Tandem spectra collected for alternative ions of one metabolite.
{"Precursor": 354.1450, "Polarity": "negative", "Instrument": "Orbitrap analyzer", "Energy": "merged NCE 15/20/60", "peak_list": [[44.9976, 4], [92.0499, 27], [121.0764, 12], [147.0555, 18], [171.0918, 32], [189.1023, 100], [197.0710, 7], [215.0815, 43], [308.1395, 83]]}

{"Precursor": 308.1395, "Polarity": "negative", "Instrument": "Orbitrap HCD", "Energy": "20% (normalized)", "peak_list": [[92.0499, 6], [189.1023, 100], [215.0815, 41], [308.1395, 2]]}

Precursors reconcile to 309.1468 from 354.1450 as [M+HCOO]-; 309.1468 from 308.1395 as [M-H]-.
Formula	C18H19N3O2
Fragments	from the [M+HCOO]- precursor, 308.1395 C18H18N3O2-, 215.0815 C12H11N2O2-, 189.1023 C11H13N2O-, 171.0918 C11H11N2-, 92.0499 C6H6N-
Smiles	Cc1c(NC(=O)Nc2ccccc2)cccc1NC(=O)C1CC1
